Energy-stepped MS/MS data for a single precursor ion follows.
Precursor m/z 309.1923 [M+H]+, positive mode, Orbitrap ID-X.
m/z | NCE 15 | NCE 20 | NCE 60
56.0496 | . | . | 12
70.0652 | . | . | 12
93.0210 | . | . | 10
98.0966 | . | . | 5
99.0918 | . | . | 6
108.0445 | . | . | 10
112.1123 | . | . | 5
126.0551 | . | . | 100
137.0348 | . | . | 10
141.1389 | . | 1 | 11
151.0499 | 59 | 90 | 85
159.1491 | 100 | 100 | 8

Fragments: 159.1491 C8H19N2O+, 151.0499 C7H7N2O2+, 141.1389 C8H17N2+, 137.0348 C6H5N2O2+, 93.0210 C5H3NO+, 70.0652 C4H8N+, 56.0496 C3H6N+
Formula: C15H24N4O3
Smiles: CCC(O)CN1CCN(C(=O)Nc2cccc(OC)n2)CC1
